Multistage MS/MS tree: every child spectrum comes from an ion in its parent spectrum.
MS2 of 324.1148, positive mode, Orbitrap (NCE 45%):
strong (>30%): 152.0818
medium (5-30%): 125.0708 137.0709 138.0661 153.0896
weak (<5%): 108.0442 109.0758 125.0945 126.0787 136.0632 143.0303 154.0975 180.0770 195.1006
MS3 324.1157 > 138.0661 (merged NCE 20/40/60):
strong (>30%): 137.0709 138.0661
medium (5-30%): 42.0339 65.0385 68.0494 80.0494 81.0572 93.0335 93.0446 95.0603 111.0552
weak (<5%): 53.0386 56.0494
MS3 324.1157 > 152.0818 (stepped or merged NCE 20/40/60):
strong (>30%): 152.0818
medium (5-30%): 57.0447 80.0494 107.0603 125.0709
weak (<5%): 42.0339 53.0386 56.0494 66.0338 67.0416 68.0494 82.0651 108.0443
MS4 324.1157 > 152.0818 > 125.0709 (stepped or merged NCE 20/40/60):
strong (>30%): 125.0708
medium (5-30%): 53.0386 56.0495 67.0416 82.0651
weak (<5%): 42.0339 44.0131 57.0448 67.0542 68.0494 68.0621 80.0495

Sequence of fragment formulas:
C15H16F2N3O3+ -(C9H8F2O2)-> C6H8N3O+
C15H16F2N3O3+ -(C8H6F2O2)-> C7H10N3O+ -(CHN)-> C6H9N2O+
Adduct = [M+H]+
Formula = C15H15F2N3O3
Smiles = Cn1[nH]c(=O)c2c1CN(C(=O)COc1cc(F)cc(F)c1)CC2
